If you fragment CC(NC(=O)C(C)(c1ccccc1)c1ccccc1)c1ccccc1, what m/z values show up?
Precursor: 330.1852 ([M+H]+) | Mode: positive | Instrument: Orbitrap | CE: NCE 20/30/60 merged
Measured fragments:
42.0336[3] <C2H4N+>
79.0538[7] <C6H7+>
95.0487[2]
103.0539[29] <C8H7+>
105.0696[100] <C8H9+>
120.0805[65] <C8H10N+>
131.0489[2] <C9H7O+>
148.0754[72] <C9H10NO+>
166.0776[5] <C13H10+>
181.1010[19] <C14H13+>
193.0884[3] <C14H11N+>
209.0960[5] <C15H13O+>
226.1226[100] <C15H16NO+>
330.1854[31] <C23H24NO+>
